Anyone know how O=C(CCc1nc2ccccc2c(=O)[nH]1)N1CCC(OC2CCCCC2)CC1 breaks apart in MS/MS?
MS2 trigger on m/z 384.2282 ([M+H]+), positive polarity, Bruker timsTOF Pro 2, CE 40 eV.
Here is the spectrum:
84.081:21 [C5H10N+] 173.072:23 [C10H9N2O+] 184.170:3 [C11H22NO+] 201.067:100 [C11H9N2O2+]
